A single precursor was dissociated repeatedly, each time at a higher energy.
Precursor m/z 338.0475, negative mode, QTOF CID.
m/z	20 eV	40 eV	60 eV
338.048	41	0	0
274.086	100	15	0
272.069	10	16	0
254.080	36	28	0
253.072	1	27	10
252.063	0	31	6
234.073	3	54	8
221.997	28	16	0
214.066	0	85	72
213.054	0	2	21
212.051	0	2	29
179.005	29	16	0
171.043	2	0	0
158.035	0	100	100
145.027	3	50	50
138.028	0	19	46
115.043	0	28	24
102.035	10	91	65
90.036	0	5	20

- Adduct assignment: [M-H]-
- Which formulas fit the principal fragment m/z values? 221.997 C8H5F3O2S-, 179.005 C8H5NO2S-, 158.035 C8H5F3-, 145.027 C7H4F3-, 138.028 C8H4F2-, 115.043 C8H5N-, 102.035 C7H4N-
- MolecularFormula: C16H12F3NO2S
- Compound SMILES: S(=O)(=O)(Cc1ccc(C(F)(F)F)cc1)Cc1cccc(C#N)c1
